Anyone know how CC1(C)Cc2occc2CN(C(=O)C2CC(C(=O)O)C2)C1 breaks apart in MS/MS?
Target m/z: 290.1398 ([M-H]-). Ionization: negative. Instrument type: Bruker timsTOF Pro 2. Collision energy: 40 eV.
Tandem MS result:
strong (>30%): 152.107 [C9H14NO-] 290.141 [C16H20NO4-]
medium (5-30%): 108.045 [C6H6NO-] 120.044 [C7H6NO-] 120.058 [C8H8O-] 124.040 [C6H6NO2-] 135.080 [C9H11O-] 164.106 200.109 [C13H14NO-] 272.129 [C16H18NO3-]
weak (<5%): 131.038 [C8H5NO-]
CCS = 190.9
